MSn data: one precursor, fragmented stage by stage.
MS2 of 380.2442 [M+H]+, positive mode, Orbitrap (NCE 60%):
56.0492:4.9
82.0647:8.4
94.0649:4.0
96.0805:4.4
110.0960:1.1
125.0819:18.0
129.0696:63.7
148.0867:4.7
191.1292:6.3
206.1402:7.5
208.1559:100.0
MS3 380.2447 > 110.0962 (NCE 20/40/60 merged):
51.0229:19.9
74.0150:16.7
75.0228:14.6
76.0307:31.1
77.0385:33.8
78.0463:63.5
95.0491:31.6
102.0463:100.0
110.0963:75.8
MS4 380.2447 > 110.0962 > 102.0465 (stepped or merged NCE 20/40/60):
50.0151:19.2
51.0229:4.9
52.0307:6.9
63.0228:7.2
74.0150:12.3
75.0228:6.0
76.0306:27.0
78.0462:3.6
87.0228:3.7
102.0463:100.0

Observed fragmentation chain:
C22H30N5O+ -(C15H18N4O)-> C7H12N+
Based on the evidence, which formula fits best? C22H29N5O. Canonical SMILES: O=C(CC1CCc2ccccc2C1)N1CCC(c2nnc3n2CCNC3)CC1.
